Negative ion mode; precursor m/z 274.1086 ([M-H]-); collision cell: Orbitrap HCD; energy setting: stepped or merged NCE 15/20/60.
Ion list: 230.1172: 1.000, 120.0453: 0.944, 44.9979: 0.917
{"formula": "C15H17NO4", "smiles": "O=Cc1ccc(NC(C=CC=CCO)CC(=O)O)cc1"}
